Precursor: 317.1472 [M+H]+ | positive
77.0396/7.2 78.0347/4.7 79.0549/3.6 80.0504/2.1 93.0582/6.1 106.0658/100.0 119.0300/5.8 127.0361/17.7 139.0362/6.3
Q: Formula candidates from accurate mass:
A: C15H19F3N2O2 (+0.2 ppm), C10H20ClF3N6 (+2.9 ppm), C18H21FN2S (-3.2 ppm), C18H18F2N2O (+3.8 ppm), C14H25N2O2PS (+7.9 ppm); 42 CHNOPSFCl formulas within 10 ppm
Q: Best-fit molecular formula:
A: C18H18F2N2O
Q: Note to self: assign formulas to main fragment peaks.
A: 139.0362 C8H5F2+, 127.0361 C7H5F2+
Q: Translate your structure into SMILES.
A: O=C(CCc1ccncc1)NCC1(c2ccc(F)cc2F)CC1
Q: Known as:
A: N-{[1-(2,4-difluorophenyl)cyclopropyl]methyl}-3-(pyridin-4-yl)propanamide
Q: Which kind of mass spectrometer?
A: Bruker timsTOF Pro 2
Q: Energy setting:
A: 60 eV
